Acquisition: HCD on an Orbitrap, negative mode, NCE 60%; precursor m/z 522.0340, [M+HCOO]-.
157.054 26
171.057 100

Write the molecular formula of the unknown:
C20H20BrN3O4S
The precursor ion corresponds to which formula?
C21H21BrN3O6S-
Assigned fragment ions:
171.057 C10H7N2O-
Output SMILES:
O=S(=O)(NCCn1nc(-c2ccccc2)ccc1=O)c1cc(Br)ccc1OCC
